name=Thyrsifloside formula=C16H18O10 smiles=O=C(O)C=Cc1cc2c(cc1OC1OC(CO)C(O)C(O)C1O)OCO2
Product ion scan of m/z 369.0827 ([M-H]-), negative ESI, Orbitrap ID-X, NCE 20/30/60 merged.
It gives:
# high (over 30%)
134.037 / 163.040 / 207.029
# mid (5 to 30%)
91.055 / 107.050 / 135.045
# low (up to 5%)
59.014 / 89.024 / 93.034 / 117.034 / 119.050 / 123.045 / 161.024 / 369.081
